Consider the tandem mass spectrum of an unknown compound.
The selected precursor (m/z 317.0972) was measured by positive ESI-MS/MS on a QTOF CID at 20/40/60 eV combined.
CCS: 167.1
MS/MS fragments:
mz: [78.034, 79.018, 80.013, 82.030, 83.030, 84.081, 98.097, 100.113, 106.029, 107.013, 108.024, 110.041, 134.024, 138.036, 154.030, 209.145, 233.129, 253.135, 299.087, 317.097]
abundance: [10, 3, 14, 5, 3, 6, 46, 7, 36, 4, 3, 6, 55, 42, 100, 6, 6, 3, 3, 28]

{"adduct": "[M+H]+", "formula": "C13H17FN2O4S", "smiles": "CC1CCN(S(=O)(=O)Nc2ccc(F)c(C(=O)O)c2)CC1"}
